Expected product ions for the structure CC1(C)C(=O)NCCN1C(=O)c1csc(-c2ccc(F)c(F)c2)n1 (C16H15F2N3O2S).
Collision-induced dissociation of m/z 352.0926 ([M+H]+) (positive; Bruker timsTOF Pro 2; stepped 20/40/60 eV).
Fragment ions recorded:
+++ [> 30 %]: 223.0146; 224.0004; 266.0568; 267.0418; 324.0983. ++ [5–30 %]: 112.0761; 140.0310; 152.0316; 196.0034; 309.0509; 352.0927. + [≤ 5 %]: 83.9907; 111.0923; 334.0817.
CCS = 180.4
